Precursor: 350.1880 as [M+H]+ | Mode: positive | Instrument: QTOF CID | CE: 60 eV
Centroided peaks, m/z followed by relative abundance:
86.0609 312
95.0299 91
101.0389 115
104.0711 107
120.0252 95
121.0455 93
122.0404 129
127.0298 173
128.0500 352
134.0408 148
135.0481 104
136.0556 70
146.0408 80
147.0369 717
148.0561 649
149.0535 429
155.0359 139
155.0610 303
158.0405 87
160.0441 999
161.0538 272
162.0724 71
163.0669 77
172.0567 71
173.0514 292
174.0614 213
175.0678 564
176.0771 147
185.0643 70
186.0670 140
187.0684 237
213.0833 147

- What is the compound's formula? C18H24FN3O3
- Elucidated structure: CN(C)C(=O)COCC1CN(c2cccc(F)c2C#N)CC(C)(C)O1
